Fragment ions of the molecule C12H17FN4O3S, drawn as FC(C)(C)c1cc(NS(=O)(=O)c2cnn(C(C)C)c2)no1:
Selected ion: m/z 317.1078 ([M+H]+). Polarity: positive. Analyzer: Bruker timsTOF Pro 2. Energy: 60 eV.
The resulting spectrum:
**large (> 30 %)** 130.9916
**medium (5–30 %)** 67.0293 83.0239 132.9866
**small (≤ 5 %)** 69.0445
Collision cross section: 175.7
